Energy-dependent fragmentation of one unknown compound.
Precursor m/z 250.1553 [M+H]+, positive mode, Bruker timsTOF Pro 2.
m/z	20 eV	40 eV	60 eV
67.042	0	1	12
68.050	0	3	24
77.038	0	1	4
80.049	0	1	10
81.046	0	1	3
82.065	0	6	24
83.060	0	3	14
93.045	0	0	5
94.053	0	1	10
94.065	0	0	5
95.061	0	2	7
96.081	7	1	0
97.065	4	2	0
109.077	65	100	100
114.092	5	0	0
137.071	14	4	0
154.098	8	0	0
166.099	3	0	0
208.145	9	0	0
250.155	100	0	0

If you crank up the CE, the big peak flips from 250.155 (C13H20N3O2+) to 109.077 (C6H9N2+).
{"fragments": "137.071 C7H9N2O+; 109.077 C6H9N2+; 83.060 C4H7N2+; 82.065 C5H8N+; 68.050 C4H6N+; 67.042 C4H5N+", "formula": "C13H19N3O2", "name": "rac-1-[(1R,6R)-1-hydroxy-3-azabicyclo[4.1.0]heptan-3-yl]-2-(1-methyl-1H-pyrazol-4-yl)propan-1-one", "smiles": "CC(C(=O)N1CCC2CC2(O)C1)c1cnn(C)c1"}
